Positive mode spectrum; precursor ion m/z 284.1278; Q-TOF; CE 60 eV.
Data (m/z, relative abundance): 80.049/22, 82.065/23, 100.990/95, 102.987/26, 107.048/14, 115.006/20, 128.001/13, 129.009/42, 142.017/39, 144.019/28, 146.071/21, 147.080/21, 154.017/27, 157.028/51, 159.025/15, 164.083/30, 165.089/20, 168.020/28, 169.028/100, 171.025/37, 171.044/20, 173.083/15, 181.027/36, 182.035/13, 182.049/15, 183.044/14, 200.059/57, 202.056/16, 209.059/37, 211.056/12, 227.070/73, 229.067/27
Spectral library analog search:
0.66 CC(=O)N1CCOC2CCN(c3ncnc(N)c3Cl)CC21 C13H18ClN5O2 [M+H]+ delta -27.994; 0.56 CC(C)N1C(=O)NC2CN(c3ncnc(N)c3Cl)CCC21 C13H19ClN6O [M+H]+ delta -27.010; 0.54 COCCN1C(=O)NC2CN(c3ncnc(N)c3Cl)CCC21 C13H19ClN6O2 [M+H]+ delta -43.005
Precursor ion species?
[M+H]+
Exact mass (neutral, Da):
283.1200
Composition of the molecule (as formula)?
C12H18ClN5O
Proposed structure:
CN1CCOC2CCN(c3ncnc(N)c3Cl)CC21
Any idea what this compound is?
5-chloro-6-{4-methyl-octahydro-2H-pyrido[4,3-b][1,4]oxazin-6-yl}pyrimidin-4-amine
